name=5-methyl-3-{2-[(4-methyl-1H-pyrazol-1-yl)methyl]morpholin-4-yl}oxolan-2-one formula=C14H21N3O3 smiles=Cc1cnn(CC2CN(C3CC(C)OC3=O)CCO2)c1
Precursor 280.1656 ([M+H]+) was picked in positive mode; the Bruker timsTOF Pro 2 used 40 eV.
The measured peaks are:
72.045=0.08, 83.061=0.06, 94.066=0.13, 95.062=0.20, 99.068=0.08, 100.040=0.73, 108.081=0.06, 109.077=0.09, 112.077=0.46, 114.056=0.05, 121.077=0.43, 126.092=0.07, 128.071=0.06, 139.087=1.00, 142.087=0.06, 151.087=0.05, 156.066=0.23, 194.129=0.11, 198.113=0.08, 280.166=0.17
